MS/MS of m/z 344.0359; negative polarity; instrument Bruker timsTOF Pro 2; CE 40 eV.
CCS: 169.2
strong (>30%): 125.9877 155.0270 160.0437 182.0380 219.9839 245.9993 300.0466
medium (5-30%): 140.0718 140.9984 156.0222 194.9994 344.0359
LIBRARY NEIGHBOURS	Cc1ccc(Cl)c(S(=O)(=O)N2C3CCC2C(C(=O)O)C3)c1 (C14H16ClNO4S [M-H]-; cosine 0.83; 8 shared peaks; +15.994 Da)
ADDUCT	[M-H]-
CANDIDATE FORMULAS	C16H13ClN3O2P (-0.6 ppm), C12H9F6NO4 (-1.2 ppm), C14H16ClNO5S (-1.7 ppm), C10H17ClF5NS2 (+6.0 ppm), C13H8ClF4N5 (+7.9 ppm); 107 CHNOPSFCl formulas within 10 ppm
FORMULA	C14H16ClNO5S
PRECURSOR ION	C14H15ClNO5S-
FRAGMENTS	300.0466 C13H15ClNO3S-; 219.9839 C7H7ClNO3S-; 160.0437 C6H10NO2S-
GROUPS	carboxylic acid; methoxy; sulfonamide; benzene ring; pyrrolidine; aryl chloride
SMILES	COc1ccc(Cl)c(S(=O)(=O)N2C3CCC2C(C(=O)O)C3)c1
